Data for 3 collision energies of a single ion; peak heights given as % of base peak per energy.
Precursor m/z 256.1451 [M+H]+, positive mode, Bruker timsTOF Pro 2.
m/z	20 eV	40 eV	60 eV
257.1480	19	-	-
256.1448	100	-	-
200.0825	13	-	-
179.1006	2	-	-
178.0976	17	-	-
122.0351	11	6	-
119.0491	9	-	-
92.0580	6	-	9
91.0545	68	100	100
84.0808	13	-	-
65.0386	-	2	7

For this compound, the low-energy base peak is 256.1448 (C15H18N3O+) and the high-energy base peak is 91.0545 (C7H7+).
- Formula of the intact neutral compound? C15H17N3O
- Compound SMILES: CC(C)CNc1oc(Cc2ccccc2)nc1C#N
